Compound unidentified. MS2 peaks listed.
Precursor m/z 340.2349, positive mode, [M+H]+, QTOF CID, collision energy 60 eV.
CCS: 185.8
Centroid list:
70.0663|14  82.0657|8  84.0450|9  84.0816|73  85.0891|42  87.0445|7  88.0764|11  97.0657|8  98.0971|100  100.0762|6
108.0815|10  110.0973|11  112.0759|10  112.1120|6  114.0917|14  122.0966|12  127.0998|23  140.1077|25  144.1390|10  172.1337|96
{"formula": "C16H29N5O3", "groups": "methoxy; tertiary amine; morpholine", "smiles": "COCC1CN(Cc2nnnn2CC2CCOCC2)CC(C)(C)O1"}
